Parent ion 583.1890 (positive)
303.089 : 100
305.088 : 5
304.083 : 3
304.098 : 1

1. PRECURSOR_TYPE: [2M+Na]+
2. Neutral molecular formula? C12H16N4O2S
3. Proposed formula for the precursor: C24H32N8NaO4S2+
4. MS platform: Bruker timsTOF Pro 2
5. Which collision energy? 20 eV
6. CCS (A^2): 241.0
